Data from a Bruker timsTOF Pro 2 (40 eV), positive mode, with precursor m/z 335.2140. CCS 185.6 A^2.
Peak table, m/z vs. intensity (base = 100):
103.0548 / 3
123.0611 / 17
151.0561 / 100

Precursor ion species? [M+H]+
Elemental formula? C19H27FN2O2
For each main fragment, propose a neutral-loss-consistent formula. 151.0561 C9H8FO+, 123.0611 C8H8F+
Assigned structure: C1CC(C2CC(N)CCO2)CCN1C(=O)c1cc(C)c(F)c(C)c1
